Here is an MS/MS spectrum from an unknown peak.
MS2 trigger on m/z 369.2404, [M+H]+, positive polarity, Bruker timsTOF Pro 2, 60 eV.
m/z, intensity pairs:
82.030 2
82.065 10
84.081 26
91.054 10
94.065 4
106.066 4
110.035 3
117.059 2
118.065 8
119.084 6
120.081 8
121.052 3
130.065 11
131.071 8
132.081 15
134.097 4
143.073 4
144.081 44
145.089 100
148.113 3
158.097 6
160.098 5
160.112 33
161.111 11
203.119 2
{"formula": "C20H28N6O", "smiles": "Cc1c(C(=O)N2Cc3ccccc3N(C)CC2C)nnn1C1CCNCC1"}
